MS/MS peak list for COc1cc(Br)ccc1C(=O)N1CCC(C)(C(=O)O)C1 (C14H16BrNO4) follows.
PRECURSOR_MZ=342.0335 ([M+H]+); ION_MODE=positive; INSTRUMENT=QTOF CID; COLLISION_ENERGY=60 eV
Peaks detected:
# major (30-100%)
154.950,169.937,212.955
# moderate (5-30%)
78.047,197.931
# minor (0-5%)
75.023,77.039,141.942,156.965,182.945,182.956
CCS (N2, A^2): 168.4
